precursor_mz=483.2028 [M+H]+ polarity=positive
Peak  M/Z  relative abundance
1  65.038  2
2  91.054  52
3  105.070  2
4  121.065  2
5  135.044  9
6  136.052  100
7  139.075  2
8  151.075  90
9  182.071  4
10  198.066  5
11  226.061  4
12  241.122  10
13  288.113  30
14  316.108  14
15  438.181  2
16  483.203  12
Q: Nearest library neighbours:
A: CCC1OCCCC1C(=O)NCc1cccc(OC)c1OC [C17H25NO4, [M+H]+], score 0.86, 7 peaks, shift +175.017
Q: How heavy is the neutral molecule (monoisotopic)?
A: 482.1954
Q: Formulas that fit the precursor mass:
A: C28H26N4O4 (+0.2 ppm), C16H26F4N10OS (+1.5 ppm), C24H33F2N2O2PS (-2.7 ppm); 144 CHNOPSFCl formulas within 5 ppm
Q: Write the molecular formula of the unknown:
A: C28H26N4O4
Q: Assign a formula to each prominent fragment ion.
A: 316.108 C19H14N3O2+; 288.113 C18H14N3O+; 226.061 C12H8N3O2+; 198.066 C11H8N3O+; 182.071 C11H8N3+; 151.075 C9H11O2+; 135.044 C8H7O2+; 91.054 C7H7+
Q: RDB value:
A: 18
Q: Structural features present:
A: amide, methoxy, benzene ring, indole, pyrimidine
Q: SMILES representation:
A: c12ccccc1c1ncn(Cc3ccccc3)c(=O)c1n2CC(=O)NCc1cccc(OC)c1OC
Q: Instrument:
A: Orbitrap ID-X
Q: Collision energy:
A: stepped or merged NCE 20/30/60
